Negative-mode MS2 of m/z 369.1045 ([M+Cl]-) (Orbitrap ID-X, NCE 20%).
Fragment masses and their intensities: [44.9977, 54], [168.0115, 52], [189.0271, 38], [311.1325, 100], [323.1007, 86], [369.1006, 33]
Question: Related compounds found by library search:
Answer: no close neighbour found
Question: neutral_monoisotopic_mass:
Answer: 334.1351
Question: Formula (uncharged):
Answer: C17H22N2O3S
Question: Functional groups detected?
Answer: alcohol, urea, benzene ring, thiophene
Question: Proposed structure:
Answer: CCCCOc1ccc(NC(=O)NCC(O)c2cccs2)cc1
